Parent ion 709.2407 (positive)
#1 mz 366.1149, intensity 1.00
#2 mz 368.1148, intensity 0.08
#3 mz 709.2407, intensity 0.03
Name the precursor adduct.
[2M+Na]+
Molecular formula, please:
C16H22FNO4S
Precursor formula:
C32H44F2N2NaO8S2+
Which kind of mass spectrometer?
Bruker timsTOF Pro 2
Collision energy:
20 eV
CCS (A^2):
262.5
